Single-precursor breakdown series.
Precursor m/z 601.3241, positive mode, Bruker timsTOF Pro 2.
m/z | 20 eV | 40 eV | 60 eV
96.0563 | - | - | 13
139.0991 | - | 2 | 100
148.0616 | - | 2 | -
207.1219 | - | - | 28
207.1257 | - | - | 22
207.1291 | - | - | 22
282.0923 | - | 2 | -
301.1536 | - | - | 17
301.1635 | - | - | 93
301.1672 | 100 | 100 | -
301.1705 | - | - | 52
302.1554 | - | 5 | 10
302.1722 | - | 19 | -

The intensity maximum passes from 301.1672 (C16H21N4O2+) at low energy to 139.0991 (C6H11N4+) at high energy.
Precursor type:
[2M+H]+
Note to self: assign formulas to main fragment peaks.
301.1672 C16H21N4O2+, 139.0991 C6H11N4+, 96.0563 C4H6N3+
What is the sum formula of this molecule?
C16H20N4O2
Deduced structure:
Cc1nnc2n1CCN(C(=O)CCCOc1ccccc1)C2
